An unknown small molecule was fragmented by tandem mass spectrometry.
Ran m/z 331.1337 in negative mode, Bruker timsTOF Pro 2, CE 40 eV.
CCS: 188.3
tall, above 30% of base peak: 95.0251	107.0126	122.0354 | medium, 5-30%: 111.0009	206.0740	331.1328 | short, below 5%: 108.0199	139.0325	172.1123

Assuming [M-H]-, what neutral mass results? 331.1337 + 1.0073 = 332.1410 Da.
Of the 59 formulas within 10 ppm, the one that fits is C17H21ClN4O (+1.8 ppm, RDBE 9).
Fragments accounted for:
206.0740 C12H13ClN-, loss of C5H7N3O
139.0325 C8H8Cl-, loss of C9H12N4O
122.0354 C5H4N3O-, loss of C12H16ClN
111.0009 C6H4Cl-, loss of C11H16N4O
95.0251 C4H3N2O-, loss of C13H17ClN2
Product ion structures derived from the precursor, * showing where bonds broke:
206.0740 *N1CCC(C)(c2ccc(Cl)cc2)CC1
139.0325 *C(*)(C)c1ccc(Cl)cc1
122.0354 *C(=O)Nc1cnn(C)c1
111.0009 *c1ccc(Cl)cc1
The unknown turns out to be 4-(4-chlorophenyl)-4-methyl-N-(1-methyl-1H-pyrazol-4-yl)piperidine-1-carboxamide; its formula is C17H21ClN4O and its SMILES is Cn1cc(NC(=O)N2CCC(C)(c3ccc(Cl)cc3)CC2)cn1.
